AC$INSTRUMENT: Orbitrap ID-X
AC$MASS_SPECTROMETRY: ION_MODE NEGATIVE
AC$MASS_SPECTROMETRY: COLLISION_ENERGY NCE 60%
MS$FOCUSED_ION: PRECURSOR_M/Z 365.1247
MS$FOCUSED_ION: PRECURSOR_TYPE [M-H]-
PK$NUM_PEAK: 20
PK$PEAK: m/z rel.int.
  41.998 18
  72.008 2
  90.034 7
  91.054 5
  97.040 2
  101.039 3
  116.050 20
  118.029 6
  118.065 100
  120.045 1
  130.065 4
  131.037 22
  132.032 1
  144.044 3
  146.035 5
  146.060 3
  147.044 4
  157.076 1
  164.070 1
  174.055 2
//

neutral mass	366.1328
formula	C19H18N4O4
rdbe	13
smiles	CC(C(=O)NC(Cc1ccccc1)C(=O)O)n1nnc2ccccc2c1=O
